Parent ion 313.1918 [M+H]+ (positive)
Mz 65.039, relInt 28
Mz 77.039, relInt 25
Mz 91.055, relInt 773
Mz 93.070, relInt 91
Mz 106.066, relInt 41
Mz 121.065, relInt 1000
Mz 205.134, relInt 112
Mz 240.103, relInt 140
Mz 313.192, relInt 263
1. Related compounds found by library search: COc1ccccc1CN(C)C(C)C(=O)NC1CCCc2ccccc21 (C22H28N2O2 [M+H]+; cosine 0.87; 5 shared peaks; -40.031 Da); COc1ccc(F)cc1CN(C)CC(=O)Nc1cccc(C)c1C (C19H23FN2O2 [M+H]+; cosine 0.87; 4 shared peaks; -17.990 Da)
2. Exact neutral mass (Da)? 312.1838
3. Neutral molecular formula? C19H24N2O2
4. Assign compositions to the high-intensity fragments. 240.103 C15H14NO2+, 121.065 C8H9O+, 91.055 C7H7+
5. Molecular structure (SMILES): CCN(CC)C(=O)c1cccc(NCc2ccccc2OC)c1
6. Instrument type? Bruker timsTOF Pro 2
7. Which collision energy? stepped 20/40/60 eV
8. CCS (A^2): 174.8
